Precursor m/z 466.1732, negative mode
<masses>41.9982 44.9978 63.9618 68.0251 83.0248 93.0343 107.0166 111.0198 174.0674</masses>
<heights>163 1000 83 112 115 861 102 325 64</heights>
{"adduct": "[M+HCOO]-", "formula": "C22H23N5O4", "precursor_ion": "C23H24N5O6-", "fragments": "111.0198 C4H3N2O2-; 93.0343 C6H5O-; 83.0248 C3H3N2O-; 44.9978 CHO2-; 41.9982 CNO-", "diagnostic_ions": "41.9982 = cyanate", "groups": "amide; carbamate; benzene ring", "smiles": "O=C(NCC(=O)N1CC(n2cc(COc3ccccc3)nn2)C1)OCc1ccccc1", "instrument": "Orbitrap ID-X", "collision_energy": "NCE 60"}
